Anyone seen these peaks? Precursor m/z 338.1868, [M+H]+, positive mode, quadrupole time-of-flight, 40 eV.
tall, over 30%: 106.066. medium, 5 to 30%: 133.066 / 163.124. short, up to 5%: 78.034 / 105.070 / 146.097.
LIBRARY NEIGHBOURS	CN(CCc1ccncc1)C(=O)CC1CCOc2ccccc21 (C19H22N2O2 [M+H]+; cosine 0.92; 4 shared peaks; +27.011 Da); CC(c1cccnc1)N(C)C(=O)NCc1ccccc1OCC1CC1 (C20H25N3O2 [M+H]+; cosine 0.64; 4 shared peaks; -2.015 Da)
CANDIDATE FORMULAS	C15H26F3N3S (-1.3 ppm), C20H23N3O2 (+1.5 ppm), C10H24FN9OS (-4.0 ppm), C19H28ClNO2 (-4.0 ppm); 30 CHNOPSFCl formulas within 10 ppm
FORMULA	C20H23N3O2
FRAGMENTS	163.124 C10H15N2+, 133.066 C9H9O+, 106.066 C7H8N+, 78.034 C5H4N+
GROUPS	phenol; urea; benzene ring; pyridine
SMILES	c1cccnc1C(C)N(C(=O)NC1CCc2c(O)cccc21)C1CC1
